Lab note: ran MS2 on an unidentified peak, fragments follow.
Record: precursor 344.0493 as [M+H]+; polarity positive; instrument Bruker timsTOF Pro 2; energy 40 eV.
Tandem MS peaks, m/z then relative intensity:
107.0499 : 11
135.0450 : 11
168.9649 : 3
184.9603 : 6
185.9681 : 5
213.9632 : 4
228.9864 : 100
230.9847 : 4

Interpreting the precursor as [M+H]+ gives M = 344.0493 - 1.0073, i.e. 343.0420 Da.
Elemental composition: C14H18BrNO4, +0.3 ppm, RDBE 6.
Annotated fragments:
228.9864 C9H10BrO2+, loss of C5H9NO2
185.9681 C7H7BrO+, loss of C7H12NO3
184.9603 C7H6BrO+, loss of C7H13NO3
135.0450 C8H7O2+, loss of C6H12BrNO2
107.0499 C7H7O+, loss of C7H12BrNO3; hydroxybenzyl
Likely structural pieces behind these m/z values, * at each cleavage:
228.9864 *Cc1ccc(OC)c(OC)c1Br
135.0450 *c1ccc(OC)c(OC)c1*
The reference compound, COc1ccc(CN2CCCC2C(=O)O)c(Br)c1OC, has the formula C14H18BrNO4.
